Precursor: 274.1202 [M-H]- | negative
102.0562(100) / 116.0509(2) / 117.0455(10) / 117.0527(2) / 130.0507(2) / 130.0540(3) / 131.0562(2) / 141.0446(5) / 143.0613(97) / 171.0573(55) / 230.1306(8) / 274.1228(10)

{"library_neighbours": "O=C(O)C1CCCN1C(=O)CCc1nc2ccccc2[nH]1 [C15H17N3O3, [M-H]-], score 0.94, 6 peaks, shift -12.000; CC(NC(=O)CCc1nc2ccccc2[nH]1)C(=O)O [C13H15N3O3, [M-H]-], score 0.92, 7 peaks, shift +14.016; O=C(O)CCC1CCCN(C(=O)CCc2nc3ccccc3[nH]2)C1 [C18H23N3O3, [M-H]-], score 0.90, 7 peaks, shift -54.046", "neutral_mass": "275.1270", "formula": "C14H17N3O3", "fragments": "171.0573 C10H7N2O-; 143.0613 C9H7N2-; 102.0562 C4H8NO2-", "groups": "carboxylic acid; amide; benzene ring; imidazole", "smiles": "CC(C(=O)O)N(C)C(=O)CCc1nc2ccccc2[nH]1", "instrument": "Bruker timsTOF Pro 2", "collision_energy": "stepped 20/40/60 eV", "ccs": "163.1"}
